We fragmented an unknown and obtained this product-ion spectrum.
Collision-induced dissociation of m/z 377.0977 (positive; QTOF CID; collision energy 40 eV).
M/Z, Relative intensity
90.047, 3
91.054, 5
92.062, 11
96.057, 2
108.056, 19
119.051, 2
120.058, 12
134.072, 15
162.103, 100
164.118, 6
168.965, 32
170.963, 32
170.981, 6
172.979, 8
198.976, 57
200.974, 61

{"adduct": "[M+H]+", "precursor_ion": "C17H22BrN4O+", "fragments": "198.976 C8H8BrO+, 168.965 C7H6Br+, 162.103 C9H12N3+", "formula": "C17H21BrN4O", "groups": "methoxy, secondary amine, aniline nitrogen, benzene ring, piperidine, aryl bromide", "smiles": "COc1ccc(Br)cc1CNC1CCCN(c2cccnn2)C1"}
